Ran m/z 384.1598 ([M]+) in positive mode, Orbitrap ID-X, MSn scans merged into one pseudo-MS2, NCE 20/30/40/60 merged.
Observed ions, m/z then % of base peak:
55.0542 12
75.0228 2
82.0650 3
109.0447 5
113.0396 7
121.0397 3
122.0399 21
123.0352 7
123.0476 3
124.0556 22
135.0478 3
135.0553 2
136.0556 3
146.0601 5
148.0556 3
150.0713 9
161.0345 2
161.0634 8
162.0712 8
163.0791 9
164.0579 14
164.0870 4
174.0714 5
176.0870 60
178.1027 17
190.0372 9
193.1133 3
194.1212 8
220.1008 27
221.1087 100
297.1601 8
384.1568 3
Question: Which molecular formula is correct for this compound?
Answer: C20H21FN4O3
Question: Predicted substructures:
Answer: aniline nitrogen; urea; benzene ring; pyrrolidine; aryl fluoride
Question: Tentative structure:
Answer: Cn1c(=O)oc2cc(NC(=O)NCC3CCN(c4ccc(F)cc4)C3)ccc21
